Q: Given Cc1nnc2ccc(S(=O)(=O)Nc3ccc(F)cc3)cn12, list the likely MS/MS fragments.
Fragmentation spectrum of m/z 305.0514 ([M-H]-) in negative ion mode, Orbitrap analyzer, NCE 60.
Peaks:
91.0295 / 8 | 109.0327 / 96 | 110.0405 / 100 "C6H5FN-" | 119.0484 / 7 "C6H5N3-" | 131.0481 / 20 "C7H5N3-" | 132.0559 / 53 "C7H6N3-" | 134.0403 / 9 | 146.0589 / 65 | 148.0508 / 34 | 171.0481 / 19 | 172.0558 / 8 | 184.0559 / 9 | 185.0509 / 23 | 186.0715 / 14 | 198.0588 / 91 | 221.0821 / 6 | 225.0570 / 9 | 239.0728 / 17 | 241.0885 / 23 | 305.0505 / 21 "C13H10FN4O2S-"
